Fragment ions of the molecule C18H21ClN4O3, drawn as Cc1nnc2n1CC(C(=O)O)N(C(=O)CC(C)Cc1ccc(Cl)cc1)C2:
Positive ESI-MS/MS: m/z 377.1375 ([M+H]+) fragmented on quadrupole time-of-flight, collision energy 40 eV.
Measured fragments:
**MAJOR (above 30% of base peak)** 96.056 [C4H6N3+] / 125.016 [C7H6Cl+] / 139.098 [C6H11N4+] / 142.078 [C11H10+] / 177.047 [C11H10Cl+] / 195.058 [C11H12ClO+]
**MODERATE (5-30%)** 141.070 [C11H9+]
CCS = 179.1
